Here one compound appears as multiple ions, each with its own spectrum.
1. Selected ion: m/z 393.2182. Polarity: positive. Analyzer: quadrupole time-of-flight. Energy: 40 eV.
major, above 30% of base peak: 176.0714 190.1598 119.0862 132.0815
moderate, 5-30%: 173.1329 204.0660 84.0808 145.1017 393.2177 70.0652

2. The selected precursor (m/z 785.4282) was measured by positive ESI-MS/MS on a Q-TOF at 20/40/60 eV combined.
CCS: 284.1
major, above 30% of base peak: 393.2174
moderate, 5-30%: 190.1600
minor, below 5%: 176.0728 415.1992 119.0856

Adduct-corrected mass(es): 392.2109 from 393.2182 as [M+H]+; 392.2105 from 785.4282 as [2M+H]+.
FORMULA: C24H28N2O3
FRAGMENTS: from the [M+H]+ precursor, 190.1598 C13H20N+; 176.0714 C10H10NO2+; 173.1329 C13H17+; 132.0815 C9H10N+; 119.0862 C9H11+
SMILES: CCc1ccc(C2CCCN(C(=O)Cc3ccc(N4CCOC4=O)cc3)C2)cc1
